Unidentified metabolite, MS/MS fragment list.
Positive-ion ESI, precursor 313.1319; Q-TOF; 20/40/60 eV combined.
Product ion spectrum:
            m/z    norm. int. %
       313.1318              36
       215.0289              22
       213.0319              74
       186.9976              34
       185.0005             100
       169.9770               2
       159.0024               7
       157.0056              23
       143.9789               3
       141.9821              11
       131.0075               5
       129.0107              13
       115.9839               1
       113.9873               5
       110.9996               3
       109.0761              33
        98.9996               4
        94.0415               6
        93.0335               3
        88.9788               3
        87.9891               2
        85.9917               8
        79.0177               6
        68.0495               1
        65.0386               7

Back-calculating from [M+H]+, 313.1319 - 1.0073 yields a neutral mass of 312.1246 Da.
41 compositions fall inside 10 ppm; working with C15H21ClN2O3 (+1.8 ppm; RDBE 6).
My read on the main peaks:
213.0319 C10H10ClO3+, loss of C5H12N2
185.0005 C8H6ClO3+, loss of C7H16N2
157.0056 C7H6ClO2+, loss of C8H16N2O
129.0107 C6H6ClO+, loss of C9H16N2O2
110.9996 C6H4Cl+, loss of C9H18N2O3
109.0761 C6H9N2+, loss of C9H13ClO3
93.0335 C6H5O+, loss of C9H17ClN2O2
79.0177 C5H3O+, loss of C10H19ClN2O2
65.0386 C5H5+, loss of C10H17ClN2O3
Fragment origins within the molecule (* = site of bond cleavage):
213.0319 *C(=O)c1cc(Cl)c(OCC)c(OC)c1
185.0005 *Oc1c(Cl)cc(C(*)=O)cc1OC
157.0056 *Oc1c(Cl)cc(*)cc1OC
Annotation: CCOc1c(Cl)cc(C(=O)N2CCC(CN)C2)cc1OC, C15H21ClN2O3
